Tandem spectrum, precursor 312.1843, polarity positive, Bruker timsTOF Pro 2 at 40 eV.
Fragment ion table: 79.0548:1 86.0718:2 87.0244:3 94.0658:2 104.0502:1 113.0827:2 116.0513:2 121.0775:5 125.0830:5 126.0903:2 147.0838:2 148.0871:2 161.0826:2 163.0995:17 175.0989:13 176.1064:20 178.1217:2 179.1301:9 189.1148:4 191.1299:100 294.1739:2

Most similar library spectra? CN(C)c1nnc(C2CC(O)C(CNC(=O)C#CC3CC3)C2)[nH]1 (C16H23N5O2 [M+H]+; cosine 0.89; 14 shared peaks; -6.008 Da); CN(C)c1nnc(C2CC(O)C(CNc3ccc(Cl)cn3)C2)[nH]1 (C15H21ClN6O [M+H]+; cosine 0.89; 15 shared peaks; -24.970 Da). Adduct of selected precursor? [M+H]+. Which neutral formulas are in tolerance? C15H31Cl2NO (-4.0 ppm), C14H22FN5O2 (+4.1 ppm), C12H30N3O2PS (-8.4 ppm), C9H25N7O3S (+9.8 ppm); 21 CHNOPSFCl formulas within 10 ppm. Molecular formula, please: C14H22FN5O2. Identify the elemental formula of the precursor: C14H23FN5O2+. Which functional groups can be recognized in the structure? amide, alcohol. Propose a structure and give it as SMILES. CN(C)c1nnc(C2CC(O)C(CNC(=O)C3(F)CC3)C2)[nH]1.
